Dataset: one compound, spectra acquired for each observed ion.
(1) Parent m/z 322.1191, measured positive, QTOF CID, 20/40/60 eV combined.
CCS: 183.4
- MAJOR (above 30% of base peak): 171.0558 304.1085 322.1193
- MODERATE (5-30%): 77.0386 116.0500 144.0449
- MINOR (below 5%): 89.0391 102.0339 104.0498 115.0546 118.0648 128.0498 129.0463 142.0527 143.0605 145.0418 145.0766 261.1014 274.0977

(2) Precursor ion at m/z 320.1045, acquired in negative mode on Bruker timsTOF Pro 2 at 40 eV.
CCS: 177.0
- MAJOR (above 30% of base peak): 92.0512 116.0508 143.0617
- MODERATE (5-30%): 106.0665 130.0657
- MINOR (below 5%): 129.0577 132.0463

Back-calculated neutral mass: 321.1118 from 322.1191 as [M+H]+; 321.1118 from 320.1045 as [M-H]-.
Formula: C18H15N3O3
Fragments: from the [M-H]- precursor, 143.0617 C9H7N2-; 116.0508 C8H6N-; 106.0665 C7H8N-; 92.0512 C6H6N-
Smiles: C(=O)(Nc1cc(C(=O)O)ccc1C)c1cnn(-c2ccccc2)c1
Name: 4-methyl-3-(1-phenyl-1H-pyrazole-4-amido)benzoic acid
